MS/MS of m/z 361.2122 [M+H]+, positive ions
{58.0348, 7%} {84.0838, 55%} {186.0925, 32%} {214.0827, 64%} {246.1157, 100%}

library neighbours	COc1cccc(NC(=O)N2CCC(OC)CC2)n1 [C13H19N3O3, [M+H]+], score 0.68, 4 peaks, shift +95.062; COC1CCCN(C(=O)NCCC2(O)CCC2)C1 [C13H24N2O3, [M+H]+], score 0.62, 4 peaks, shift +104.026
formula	C20H28N2O4
precursor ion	C20H29N2O4+
smiles	COC(=O)C1CCCN1C(=O)c1ccc(CN2CC(C)OC(C)C2)cc1
instrument	Bruker timsTOF Pro 2
collision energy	40 eV
ccs	191.3
